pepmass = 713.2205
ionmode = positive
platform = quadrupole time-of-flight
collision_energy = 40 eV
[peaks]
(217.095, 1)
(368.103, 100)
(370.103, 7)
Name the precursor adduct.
[2M+Na]+
Monoisotopic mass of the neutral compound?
345.1147
What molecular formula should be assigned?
C17H19N3O3S
Structure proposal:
COc1ccc(N(CCC(N)=O)C(=O)CSc2ccccn2)cc1
